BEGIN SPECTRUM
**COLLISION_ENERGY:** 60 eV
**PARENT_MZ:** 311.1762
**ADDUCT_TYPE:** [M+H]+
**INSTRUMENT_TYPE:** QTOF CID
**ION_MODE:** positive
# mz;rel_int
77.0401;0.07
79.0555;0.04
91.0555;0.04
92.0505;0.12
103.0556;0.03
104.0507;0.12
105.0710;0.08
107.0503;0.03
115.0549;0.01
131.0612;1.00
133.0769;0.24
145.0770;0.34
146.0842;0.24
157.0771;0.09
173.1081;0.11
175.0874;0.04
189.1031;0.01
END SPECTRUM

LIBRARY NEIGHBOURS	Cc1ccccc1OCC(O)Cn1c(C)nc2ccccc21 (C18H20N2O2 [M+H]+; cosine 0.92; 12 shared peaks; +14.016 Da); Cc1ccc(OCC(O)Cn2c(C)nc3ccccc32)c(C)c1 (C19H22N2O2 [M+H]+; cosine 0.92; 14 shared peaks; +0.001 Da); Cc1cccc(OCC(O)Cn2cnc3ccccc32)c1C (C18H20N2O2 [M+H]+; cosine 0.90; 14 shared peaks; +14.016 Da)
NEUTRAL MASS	310.1681
FORMULA	C19H22N2O2
SMILES	Cc1cc(OCC(O)Cn2c(C)nc3ccccc32)ccc1C
